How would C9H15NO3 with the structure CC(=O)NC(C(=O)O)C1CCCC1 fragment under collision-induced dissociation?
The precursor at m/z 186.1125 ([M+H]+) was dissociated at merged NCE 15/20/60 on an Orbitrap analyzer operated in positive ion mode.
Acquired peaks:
43.0177,12% [C2H3O+]; 56.0492,4% [C3H6N+]; 79.0538,8% [C6H7+]; 81.0695,42% [C6H9+]; 98.0960,77% [C6H12N+]; 140.1066,100% [C8H14NO+]; 144.1015,28% [C7H14NO2+]; 168.1017,5% [C9H14NO2+]
